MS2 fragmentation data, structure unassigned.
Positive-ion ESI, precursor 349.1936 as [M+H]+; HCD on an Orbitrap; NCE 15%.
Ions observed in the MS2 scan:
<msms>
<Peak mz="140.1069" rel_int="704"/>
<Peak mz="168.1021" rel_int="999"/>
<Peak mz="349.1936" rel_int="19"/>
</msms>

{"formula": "C19H25FN2O3", "smiles": "CC(C)C(C(=O)N1CCOC(c2cccc(F)c2)C1)N1CCCC1=O"}
